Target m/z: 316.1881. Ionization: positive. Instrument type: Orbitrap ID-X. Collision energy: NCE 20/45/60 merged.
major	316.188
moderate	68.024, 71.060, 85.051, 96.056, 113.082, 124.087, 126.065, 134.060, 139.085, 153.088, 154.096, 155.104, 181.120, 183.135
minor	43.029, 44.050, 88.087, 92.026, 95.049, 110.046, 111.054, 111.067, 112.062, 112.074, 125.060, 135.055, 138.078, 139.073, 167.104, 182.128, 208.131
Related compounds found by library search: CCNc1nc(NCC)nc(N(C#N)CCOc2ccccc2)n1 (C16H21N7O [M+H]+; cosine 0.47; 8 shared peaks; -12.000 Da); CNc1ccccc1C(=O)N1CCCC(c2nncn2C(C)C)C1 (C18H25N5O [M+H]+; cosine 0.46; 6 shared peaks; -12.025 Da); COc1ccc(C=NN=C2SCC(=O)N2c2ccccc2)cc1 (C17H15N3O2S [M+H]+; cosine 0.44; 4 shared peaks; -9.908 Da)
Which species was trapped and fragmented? [M+H]+
Which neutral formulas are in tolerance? C15H21N7O (+0.2 ppm), C20H23F2N (+3.1 ppm), C12H22FN7O2 (-3.4 ppm), C14H25F4NO2 (-4.2 ppm); 9 CHNOPSFCl formulas within 5 ppm
Which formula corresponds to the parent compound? C15H21N7O
What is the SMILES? CCNc1nc(NCC)nc(NN=Cc2ccc(OC)cc2)n1
